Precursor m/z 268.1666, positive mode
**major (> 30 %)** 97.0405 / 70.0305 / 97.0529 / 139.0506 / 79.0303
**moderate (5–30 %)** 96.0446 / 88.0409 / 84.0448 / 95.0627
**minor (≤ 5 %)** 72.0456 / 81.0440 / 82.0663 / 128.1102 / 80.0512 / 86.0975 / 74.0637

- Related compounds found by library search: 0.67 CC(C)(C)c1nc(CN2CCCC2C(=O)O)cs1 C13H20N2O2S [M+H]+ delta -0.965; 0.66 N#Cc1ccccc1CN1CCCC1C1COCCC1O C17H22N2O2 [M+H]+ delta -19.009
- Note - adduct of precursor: [M+H]+
- Calc. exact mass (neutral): 267.1583
- From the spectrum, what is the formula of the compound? C13H21N3O3
- Determine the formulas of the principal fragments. 139.0506 C6H7N2O2+, 97.0529 C5H7NO+, 97.0405 C4H5N2O+, 79.0303 C4H3N2+, 70.0305 C3H4NO+
- Structural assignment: CCCC1CN(C(=O)NCc2cnc(C)o2)CCO1
- Instrument: Bruker timsTOF Pro 2
- Energy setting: 60 eV
